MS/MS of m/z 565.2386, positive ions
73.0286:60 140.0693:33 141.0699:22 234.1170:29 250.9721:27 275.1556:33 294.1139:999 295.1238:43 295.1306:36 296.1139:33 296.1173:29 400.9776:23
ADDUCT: [2M+Na]+
FORMULA: C13H21NO3S
GROUPS: methoxy, sulfonamide, benzene ring
SMILES: COc1cc(C)c(C(C)C)cc1S(=O)(=O)N(C)C
INSTRUMENT: Bruker timsTOF Pro 2
COLLISION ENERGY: 60 eV
CCS: 239.7
